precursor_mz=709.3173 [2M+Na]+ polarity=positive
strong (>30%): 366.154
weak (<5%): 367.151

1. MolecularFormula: C17H21N5O3
2. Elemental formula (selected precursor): C34H42N10NaO6+
3. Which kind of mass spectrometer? Bruker timsTOF Pro 2
4. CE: stepped 20/40/60 eV
5. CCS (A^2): 250.4
